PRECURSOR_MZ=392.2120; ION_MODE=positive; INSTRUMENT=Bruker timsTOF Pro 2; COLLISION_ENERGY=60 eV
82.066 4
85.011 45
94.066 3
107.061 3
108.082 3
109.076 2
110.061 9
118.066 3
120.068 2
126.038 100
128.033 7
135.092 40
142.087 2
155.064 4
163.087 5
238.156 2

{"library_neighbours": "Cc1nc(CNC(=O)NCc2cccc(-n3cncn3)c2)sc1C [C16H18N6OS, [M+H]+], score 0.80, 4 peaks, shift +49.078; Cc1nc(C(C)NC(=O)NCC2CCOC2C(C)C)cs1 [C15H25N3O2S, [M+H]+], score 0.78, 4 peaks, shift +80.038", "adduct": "[M+H]+", "candidate_formulas": "C19H29N5O2S (+1.3 ppm), C16H30FN5O3S (-1.6 ppm), C18H31ClFN3O3 (+2.4 ppm), C13H32Cl2FN7O (+4.6 ppm), C16H30ClF4N3O (+8.6 ppm); 63 CHNOPSFCl formulas within 10 ppm", "formula": "C19H29N5O2S", "rdbe": "8", "smiles": "COCCN1C(=O)CC(CNCc2sc(C)nc2C)C1c1cnn(C)c1C"}
